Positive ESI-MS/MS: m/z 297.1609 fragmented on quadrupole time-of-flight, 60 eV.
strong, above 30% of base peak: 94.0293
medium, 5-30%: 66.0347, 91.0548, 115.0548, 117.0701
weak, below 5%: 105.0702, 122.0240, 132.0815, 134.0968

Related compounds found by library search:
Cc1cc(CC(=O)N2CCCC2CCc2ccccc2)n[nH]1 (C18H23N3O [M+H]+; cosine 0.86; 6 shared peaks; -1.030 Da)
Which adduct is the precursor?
[M+H]+
Monoisotopic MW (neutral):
296.1525
Formula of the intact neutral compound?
C18H20N2O2
Which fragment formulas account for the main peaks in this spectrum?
115.0548 C9H7+, 94.0293 C5H4NO+, 91.0548 C7H7+
Tentative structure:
CC(C)Oc1cccc(C(=O)N2CCc3ccccc3C2)n1
Name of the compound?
2-[6-(propan-2-yloxy)pyridine-2-carbonyl]-1,2,3,4-tetrahydroisoquinoline
